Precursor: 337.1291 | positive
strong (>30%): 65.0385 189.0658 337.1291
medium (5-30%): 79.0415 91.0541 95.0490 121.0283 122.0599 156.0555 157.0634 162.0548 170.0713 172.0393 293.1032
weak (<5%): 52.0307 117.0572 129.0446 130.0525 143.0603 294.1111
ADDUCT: [M+H]+
CANDIDATE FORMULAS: C14H21FO8 (-0.7 ppm), C18H16N4O3 (-1.2 ppm), C17H24Cl2F2 (-1.5 ppm), C13H16F4N4O2 (+2.6 ppm), C11H22ClN6O2P (-3.6 ppm); 35 CHNOPSFCl formulas within 5 ppm
FORMULA: C18H16N4O3
SMILES: COc1ccc(Nc2nccc(Nc3cccc(C(=O)O)c3)n2)cc1
INSTRUMENT: Orbitrap ID-X, MSn scans merged into one pseudo-MS2
COLLISION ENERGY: merged NCE 20/40/60
